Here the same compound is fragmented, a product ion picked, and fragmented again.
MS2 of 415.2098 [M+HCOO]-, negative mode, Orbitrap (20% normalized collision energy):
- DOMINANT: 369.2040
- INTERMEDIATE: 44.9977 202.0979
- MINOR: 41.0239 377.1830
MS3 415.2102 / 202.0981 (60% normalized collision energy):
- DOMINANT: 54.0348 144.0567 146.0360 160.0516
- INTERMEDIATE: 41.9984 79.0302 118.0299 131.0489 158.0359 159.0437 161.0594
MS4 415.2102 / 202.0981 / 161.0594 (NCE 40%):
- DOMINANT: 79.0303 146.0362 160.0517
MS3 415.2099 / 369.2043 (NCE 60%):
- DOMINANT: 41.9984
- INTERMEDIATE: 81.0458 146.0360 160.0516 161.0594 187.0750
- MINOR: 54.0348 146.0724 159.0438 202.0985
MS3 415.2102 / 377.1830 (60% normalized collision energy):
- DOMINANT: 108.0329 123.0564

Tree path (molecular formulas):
C20H27N6O4-, minus C9H15N3O3 gives C11H12N3O-, minus C3H5 gives C8H7N3O-
C20H27N6O4-, minus CH2O2 gives C19H25N6O2-
Formula: C19H26N6O2
Smiles: Cc1nn(C)c(C)c1CC(=O)NC1CC(=O)N(C2CC2)C1c1ccnn1C
